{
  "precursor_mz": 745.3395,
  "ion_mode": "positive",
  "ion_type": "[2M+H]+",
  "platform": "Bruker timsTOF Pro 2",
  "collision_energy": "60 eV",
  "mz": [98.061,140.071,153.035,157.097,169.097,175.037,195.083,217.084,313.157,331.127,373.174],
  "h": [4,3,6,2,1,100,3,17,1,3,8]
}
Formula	C18H23F3N2O3
Smiles	CC(C)Oc1ccc(CNC(=O)CC2CCCC(=O)N2)c(C(F)(F)F)c1
